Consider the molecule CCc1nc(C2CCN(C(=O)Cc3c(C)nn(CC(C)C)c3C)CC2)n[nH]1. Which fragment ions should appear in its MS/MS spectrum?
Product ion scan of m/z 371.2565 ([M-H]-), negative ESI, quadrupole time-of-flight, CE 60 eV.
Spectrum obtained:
122.072,13 [C6H8N3-] 135.080,9 148.088,4 [C8H10N3-] 164.107,22 [C10H14NO-] 177.114,23 [C9H13N4-] 179.130,100 [C9H15N4-]
CCS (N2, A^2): 204.3
